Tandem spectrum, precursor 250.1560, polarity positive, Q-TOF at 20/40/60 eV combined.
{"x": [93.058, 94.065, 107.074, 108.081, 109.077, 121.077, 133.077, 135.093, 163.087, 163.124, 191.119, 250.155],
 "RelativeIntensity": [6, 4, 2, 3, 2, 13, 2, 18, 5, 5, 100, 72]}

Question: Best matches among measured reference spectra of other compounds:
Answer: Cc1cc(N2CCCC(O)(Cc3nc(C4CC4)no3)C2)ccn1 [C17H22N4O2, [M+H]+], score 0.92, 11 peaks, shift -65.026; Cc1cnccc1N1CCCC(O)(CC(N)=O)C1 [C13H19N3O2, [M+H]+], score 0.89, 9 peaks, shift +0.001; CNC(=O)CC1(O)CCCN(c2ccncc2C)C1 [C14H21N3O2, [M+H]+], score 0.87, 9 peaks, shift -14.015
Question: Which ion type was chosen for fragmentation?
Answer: [M+H]+
Question: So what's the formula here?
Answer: C13H19N3O2
Question: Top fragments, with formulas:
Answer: 191.119 C11H15N2O+; 163.124 C10H15N2+; 163.087 C9H11N2O+; 135.093 C8H11N2+; 121.077 C7H9N2+; 108.081 C7H10N+; 94.065 C6H8N+; 93.058 C6H7N+
Question: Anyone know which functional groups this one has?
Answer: amide; alcohol; pyridine; piperidine
Question: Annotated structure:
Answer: Cc1cc(N2CCCC(O)(CC(N)=O)C2)ccn1
